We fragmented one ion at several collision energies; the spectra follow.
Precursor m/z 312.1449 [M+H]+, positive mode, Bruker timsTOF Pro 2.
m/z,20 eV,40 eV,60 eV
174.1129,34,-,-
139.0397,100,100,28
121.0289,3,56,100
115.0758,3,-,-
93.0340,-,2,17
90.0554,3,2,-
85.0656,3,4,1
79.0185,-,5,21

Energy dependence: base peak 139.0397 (C7H7O3+) at low CE -> 121.0289 (C7H5O2+) at high CE.
Fragments	174.1129 C8H16NO3+, 139.0397 C7H7O3+, 121.0289 C7H5O2+, 93.0340 C6H5O+, 79.0185 C5H3O+
Formula	C15H21NO6
Smiles	C(OCC1CCCO1)C(=O)N(C)Cc1cc(C(=O)O)c(C)o1
